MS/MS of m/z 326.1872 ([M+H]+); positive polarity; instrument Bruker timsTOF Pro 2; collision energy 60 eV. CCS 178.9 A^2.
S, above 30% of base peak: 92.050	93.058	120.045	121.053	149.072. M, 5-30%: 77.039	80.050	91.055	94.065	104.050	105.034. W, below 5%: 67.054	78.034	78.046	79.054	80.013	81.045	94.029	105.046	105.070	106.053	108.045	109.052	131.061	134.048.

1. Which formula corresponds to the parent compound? C19H23N3O2
2. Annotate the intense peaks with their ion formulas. 149.072 C8H9N2O+, 121.053 C7H7NO+, 120.045 C7H6NO+, 93.058 C6H7N+, 92.050 C6H6N+
3. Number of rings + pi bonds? 10
4. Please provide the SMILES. CC(C)(CNC(=O)Cn1nc(C2CC2)ccc1=O)c1ccccc1
